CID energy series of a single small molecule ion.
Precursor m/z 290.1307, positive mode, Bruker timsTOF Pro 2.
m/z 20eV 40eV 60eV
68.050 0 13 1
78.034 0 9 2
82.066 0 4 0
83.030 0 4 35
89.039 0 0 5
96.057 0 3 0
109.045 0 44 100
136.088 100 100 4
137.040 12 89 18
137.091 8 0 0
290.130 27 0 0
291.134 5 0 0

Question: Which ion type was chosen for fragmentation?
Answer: [M+H]+
Question: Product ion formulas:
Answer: 137.040 C8H6FO+; 109.045 C7H6F+
Question: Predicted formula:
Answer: C15H16FN3O2
Question: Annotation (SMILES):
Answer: Cc1cc(C(=O)OCc2nnc(C)n2C2CC2)ccc1F
Question: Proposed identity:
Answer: (4-cyclopropyl-5-methyl-4H-1,2,4-triazol-3-yl)methyl 4-fluoro-3-methylbenzoate
